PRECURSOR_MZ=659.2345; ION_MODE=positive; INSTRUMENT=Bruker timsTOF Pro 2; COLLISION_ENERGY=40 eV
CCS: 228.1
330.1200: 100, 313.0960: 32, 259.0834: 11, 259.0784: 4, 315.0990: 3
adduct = [2M+H]+
formula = C15H15N5O4
fragments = 330.1200 C15H16N5O4+, 259.0834 C12H11N4O3+
groups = amide; benzene ring; pyrazole
name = 3-{3-[2-(2-oxo-2,3-dihydro-1,3-benzoxazol-3-yl)acetamido]-1H-pyrazol-1-yl}propanamide
smiles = NC(=O)CCn1ccc(NC(=O)Cn2c(=O)oc3ccccc32)n1
